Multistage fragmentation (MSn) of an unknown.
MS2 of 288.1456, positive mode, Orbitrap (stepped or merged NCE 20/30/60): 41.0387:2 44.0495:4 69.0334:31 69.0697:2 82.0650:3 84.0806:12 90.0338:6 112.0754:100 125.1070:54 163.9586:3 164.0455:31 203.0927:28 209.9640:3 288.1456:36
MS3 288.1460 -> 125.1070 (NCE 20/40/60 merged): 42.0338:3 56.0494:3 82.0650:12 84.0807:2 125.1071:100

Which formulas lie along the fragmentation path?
C14H18N5O2+ -(C7H5N3O2)-> C7H13N2+
{"adduct": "[M+H]+", "formula": "C14H17N5O2", "smiles": "CN(CCN1CCCC1=O)C(=O)c1cccc2ncnn12"}
